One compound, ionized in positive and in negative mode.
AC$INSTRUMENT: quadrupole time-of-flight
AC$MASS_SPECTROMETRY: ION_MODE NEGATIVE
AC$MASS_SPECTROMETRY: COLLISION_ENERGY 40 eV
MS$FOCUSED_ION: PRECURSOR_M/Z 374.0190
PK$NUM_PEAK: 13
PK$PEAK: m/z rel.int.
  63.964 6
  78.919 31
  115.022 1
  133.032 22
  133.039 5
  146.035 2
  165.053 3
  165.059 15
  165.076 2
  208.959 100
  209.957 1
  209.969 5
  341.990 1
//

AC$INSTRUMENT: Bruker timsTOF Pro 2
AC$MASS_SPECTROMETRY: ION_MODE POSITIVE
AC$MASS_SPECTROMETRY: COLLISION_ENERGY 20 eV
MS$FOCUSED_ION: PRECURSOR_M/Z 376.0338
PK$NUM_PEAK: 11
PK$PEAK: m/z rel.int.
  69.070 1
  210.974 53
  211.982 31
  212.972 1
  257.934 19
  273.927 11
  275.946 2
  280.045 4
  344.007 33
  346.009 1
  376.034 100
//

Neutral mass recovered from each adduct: 375.0263 from 374.0190 as [M-H]-; 375.0265 from 376.0338 as [M+H]+.
formula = C13H18BrN3O3S
fragments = from the [M-H]- precursor, 165.059 C6H13O3S-; 133.032 C5H9O2S-; 78.919 Br-; 63.964 O2S-
smiles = COC(CS(=O)(=O)Nc1ncc2[nH]ccc2c1Br)C(C)C
